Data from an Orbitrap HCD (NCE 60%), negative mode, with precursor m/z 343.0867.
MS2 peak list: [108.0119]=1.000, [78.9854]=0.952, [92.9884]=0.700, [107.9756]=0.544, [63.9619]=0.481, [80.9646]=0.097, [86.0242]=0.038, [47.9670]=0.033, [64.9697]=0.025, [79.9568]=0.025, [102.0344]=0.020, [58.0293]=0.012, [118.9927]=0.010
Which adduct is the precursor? [M-H]-. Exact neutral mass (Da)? 344.0943. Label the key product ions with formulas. 108.0119 C2H6NO2S-; 92.9884 CH3NO2S-; 78.9854 CH3O2S-; 63.9619 O2S-; 47.9670 OS-. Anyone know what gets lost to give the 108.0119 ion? C14H9N3O. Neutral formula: C16H16N4O3S. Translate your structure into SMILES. CNS(=O)(=O)CC(=O)Nc1ccc(-n2ncc3ccccc32)cc1.
